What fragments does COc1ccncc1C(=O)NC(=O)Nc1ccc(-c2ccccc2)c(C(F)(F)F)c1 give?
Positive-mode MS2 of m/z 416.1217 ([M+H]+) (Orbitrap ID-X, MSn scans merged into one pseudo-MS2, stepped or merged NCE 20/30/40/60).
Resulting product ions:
# +++ (over 30%)
121.039 [C6H5N2O+] / 153.066 [C7H9N2O2+]
# ++ (5 to 30%)
52.018 / 67.041 [C4H5N+] / 78.034 [C5H4N+] / 95.036 [C5H5NO+] / 110.060 [C6H8NO+] / 179.045 [C8H7N2O3+]
# + (up to 5%)
66.034 [C4H4N+] / 91.054 / 108.044 [C6H6NO+] / 126.055 / 140.034
